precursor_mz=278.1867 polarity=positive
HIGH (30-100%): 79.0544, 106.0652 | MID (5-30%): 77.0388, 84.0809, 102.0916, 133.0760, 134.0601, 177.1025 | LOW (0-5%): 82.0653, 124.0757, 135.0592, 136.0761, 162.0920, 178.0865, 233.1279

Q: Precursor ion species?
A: [M+H]+
Q: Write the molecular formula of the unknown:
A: C15H23N3O2
Q: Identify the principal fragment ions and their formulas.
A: 177.1025 C10H13N2O+, 134.0601 C8H8NO+, 133.0760 C8H9N2+, 106.0652 C7H8N+, 102.0916 C5H12NO+, 84.0809 C5H10N+, 82.0653 C5H8N+, 77.0388 C6H5+
Q: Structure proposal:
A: c1(C(=O)N2CCOC(CN(C)C)C2)cccc(CC)n1
Q: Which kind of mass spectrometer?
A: Bruker timsTOF Pro 2
Q: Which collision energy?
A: 40 eV
Q: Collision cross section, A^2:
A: 163.9
